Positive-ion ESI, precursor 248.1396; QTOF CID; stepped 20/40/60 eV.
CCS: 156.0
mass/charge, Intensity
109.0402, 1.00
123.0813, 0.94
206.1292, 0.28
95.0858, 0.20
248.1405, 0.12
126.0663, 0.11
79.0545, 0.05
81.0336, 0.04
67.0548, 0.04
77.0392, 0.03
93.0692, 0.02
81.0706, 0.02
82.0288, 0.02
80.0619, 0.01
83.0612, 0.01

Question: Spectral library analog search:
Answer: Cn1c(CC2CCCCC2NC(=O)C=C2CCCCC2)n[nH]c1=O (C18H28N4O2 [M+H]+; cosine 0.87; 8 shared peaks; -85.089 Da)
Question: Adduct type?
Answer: [M+H-CH3OH]+
Question: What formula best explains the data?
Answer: C14H21N3O3
Question: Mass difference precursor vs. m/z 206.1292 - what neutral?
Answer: C2H2O
Question: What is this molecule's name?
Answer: methyl 2-[1-(1-methyl-1H-pyrazole-4-amido)cyclohexyl]acetate
Question: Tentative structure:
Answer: C1CCCC(CC(=O)OC)(NC(=O)c2cnn(C)c2)C1
